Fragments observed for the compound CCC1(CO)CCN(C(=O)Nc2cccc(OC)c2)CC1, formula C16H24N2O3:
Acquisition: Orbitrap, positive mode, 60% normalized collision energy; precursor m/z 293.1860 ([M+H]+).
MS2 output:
55.0540 1000 (C4H7+)
84.0804 528 (C5H10N+)
56.0492 396 (C3H6N+)
136.0752 353 (C8H10NO+)
137.0394 301
70.0647 247 (C4H8N+)
126.1273 234 (C8H16N+)
121.0519 232 (C7H7NO+)
69.0695 201 (C5H9+)
162.0910 194
67.0538 193 (C5H7+)
59.0488 183 (C3H7O+)
44.0493 149 (C2H6N+)
174.0912 145 (C11H12NO+)
134.0595 144 (C8H8NO+)
42.0337 126 (C2H4N+)
144.1380 120 (C8H18NO+)
190.1222 106
130.0645 97
